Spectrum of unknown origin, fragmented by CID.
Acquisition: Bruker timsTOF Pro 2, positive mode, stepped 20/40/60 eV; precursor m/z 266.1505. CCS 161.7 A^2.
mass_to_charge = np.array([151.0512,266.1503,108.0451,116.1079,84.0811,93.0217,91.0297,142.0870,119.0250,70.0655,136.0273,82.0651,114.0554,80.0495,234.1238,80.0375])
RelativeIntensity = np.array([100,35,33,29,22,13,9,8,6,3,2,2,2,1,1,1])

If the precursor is [M+H]+, then M = 266.1505 - 1.0073 = 265.1432 Da.
Of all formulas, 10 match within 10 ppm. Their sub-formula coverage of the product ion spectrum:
C10H20FN3O4 -2.1 ppm, 28%
C13H19N3O3 +2.2 ppm, 100%
C8H20ClN7O +5.4 ppm, 74%
C7H20N7O2P +6.1 ppm, 36%
The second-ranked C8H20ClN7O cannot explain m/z 142.0870, whereas C13H19N3O3 assigns it as C7H12NO2+.
C13H19N3O3 explains the most fragment signal, so it is taken as the formula (+2.2 ppm, 6 rings plus double bonds).
What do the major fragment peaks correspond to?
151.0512 C7H7N2O2+, loss of C6H13NO
142.0870 C7H12NO2+, loss of C6H8N2O
116.1079 C6H14NO+, loss of C7H6N2O2
108.0451 C6H6NO+, loss of C7H14N2O2
93.0217 C5H3NO+, loss of C8H17N2O2
91.0297 C5H3N2+, loss of C8H17NO3
84.0811 C5H10N+, loss of C8H10N2O3; tetrahydropyridinium (piperidine type)
The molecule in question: 4-methoxy-N-(6-methoxypyridin-2-yl)piperidine-1-carboxamide (C13H19N3O3), SMILES N1(C(=O)Nc2cccc(OC)n2)CCC(OC)CC1.
